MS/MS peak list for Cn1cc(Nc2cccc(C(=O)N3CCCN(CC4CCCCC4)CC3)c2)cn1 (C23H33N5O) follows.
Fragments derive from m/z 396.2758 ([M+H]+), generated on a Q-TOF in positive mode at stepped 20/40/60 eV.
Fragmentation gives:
mz|Height
396.2768|999
353.2340|31
257.1398|166
200.0827|808
195.1864|31
172.0877|494
171.0797|52
157.0647|140
155.0613|318
145.0770|136
131.0611|53
128.0506|33
118.0660|34
117.0577|24
116.0504|25
104.0503|58
CCS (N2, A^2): 198.4
